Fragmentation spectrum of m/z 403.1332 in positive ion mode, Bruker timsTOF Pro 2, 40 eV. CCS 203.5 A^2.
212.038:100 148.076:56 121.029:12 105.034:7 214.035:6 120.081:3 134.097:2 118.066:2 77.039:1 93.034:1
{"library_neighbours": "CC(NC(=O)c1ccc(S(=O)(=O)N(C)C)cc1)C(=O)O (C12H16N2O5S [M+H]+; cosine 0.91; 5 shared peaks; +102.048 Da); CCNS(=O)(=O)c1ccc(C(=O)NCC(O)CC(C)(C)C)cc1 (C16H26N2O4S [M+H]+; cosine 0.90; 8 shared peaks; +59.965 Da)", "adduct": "[M+H]+", "neutral_mass": "402.1249", "candidate_formulas": "C20H22N2O5S (+2.4 ppm), C14H24ClF5O5 (+6.7 ppm), C17H24ClFN4O2S (-8.3 ppm); 177 CHNOPSFCl formulas within 10 ppm", "formula": "C20H22N2O5S", "precursor_ion": "C20H23N2O5S+", "fragments": "212.038 C9H10NO3S+; 148.076 C9H10NO+; 121.029 C7H5O2+; 105.034 C7H5O+", "groups": "ester; amide; sulfonamide; benzene ring", "smiles": "CCNS(=O)(=O)c1ccc(C(=O)OCC(=O)N2CCCc3ccccc32)cc1"}
